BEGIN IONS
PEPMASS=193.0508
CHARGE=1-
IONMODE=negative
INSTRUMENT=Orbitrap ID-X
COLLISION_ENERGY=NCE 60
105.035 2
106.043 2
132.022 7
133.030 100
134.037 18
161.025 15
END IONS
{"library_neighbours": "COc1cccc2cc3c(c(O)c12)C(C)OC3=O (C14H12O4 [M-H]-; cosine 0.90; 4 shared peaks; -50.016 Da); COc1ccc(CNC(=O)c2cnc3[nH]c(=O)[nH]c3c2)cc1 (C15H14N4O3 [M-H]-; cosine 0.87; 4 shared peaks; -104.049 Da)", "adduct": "[M-H]-", "formula": "C10H10O4", "np_class": "Shikimates and Phenylpropanoids > Phenylpropanoids (C6-C3)", "smiles": "COC(=O)C=Cc1ccc(O)c(O)c1", "name": "Methyl caffeate", "reported_from": "Actaea racemosa, Phellodendron chinense, Phellodendron amurense, among others"}
